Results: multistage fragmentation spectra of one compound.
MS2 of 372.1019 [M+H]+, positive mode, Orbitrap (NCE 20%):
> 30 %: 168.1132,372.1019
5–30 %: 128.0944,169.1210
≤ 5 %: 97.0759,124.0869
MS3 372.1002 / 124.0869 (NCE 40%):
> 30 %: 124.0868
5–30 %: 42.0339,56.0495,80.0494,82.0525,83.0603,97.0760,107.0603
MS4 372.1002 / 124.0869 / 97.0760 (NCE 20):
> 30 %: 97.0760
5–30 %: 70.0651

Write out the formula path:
C15H19FN3O5S+, minus C9H9FO5S gives C6H10N3+, minus CHN gives C5H9N2+
formula	C15H18FN3O5S
smiles	COCCn1nc(C)c(NS(=O)(=O)c2ccc(C(=O)O)c(F)c2)c1C
